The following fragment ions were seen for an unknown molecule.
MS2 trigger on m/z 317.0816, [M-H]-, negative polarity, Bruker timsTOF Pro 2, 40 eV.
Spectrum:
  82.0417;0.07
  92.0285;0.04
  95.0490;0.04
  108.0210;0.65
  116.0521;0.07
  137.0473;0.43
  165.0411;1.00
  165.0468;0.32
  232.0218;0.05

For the [M-H]- case the neutral comes to 317.0816 + 1.0073 = 318.0889 Da.
75 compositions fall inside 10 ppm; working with C15H15ClN4O2 (+1.6 ppm; RDBE 10).
Observed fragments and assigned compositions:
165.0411 C6H5N4O2-, loss of C9H9Cl
137.0473 C5H5N4O-, loss of C10H9ClO
108.0210 C4H2N3O-, loss of C11H12ClNO
82.0417 C3H4N3-, loss of C12H10ClNO2
These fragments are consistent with 2-{[1-(3-chlorophenyl)cyclopropyl]formamido}-N-(1H-pyrazol-4-yl)acetamide, C15H15ClN4O2 (O=C(CNC(=O)C1(c2cccc(Cl)c2)CC1)Nc1cn[nH]c1).
